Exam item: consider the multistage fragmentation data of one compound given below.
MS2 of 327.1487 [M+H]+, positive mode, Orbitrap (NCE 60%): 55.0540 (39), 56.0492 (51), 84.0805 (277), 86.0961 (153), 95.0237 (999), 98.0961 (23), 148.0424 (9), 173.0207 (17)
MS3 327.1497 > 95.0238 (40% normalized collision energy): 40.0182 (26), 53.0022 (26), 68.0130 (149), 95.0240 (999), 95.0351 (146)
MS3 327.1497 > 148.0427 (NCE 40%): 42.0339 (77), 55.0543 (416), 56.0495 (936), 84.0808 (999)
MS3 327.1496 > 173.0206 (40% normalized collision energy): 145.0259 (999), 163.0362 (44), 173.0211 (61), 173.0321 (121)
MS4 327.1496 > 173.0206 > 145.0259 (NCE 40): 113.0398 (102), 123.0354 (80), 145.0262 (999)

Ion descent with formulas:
C14H23N4O3S+ -(C10H20N2O2S)-> C4H3N2O+
C14H23N4O3S+ -(C9H13N3O)-> C5H10NO2S+
Which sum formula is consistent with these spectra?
C14H22N4O3S
Molecular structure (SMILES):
C1CCCN(S(=O)(=O)C2CCN(C(=O)c3cn[nH]c3)CC2)C1
